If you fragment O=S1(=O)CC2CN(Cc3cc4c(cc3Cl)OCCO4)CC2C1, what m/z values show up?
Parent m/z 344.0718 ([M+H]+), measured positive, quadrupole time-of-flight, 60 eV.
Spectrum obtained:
74.0161|5,75.0239|10,91.0552|20,101.0398|2,102.0472|3,111.0005|28,120.0578|2,127.0317|11,129.0111|2,138.9957|14,155.0267|22,157.0062|100,165.0116|11,183.0215|92
